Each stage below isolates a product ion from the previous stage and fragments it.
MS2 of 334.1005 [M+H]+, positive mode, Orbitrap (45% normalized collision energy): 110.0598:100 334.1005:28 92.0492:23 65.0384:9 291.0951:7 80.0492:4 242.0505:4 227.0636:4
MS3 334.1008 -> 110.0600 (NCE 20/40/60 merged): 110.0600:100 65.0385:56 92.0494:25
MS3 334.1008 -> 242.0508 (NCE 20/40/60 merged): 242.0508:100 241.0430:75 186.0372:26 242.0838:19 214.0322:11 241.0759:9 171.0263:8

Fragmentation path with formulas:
C19H16N3OS+ -(C6H6N)-> C13H10N2OS+
{"formula": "C19H15N3OS", "class": "Thienopyrimidines", "smiles": "Cc1ccc(-c2csc3c(=O)n(Cc4ccccn4)cnc23)cc1", "name": "7-(4-METHYLPHENYL)-3-[(PYRIDIN-2-YL)METHYL]-3H,4H-THIENO[3,2-D]PYRIMIDIN-4-ONE"}
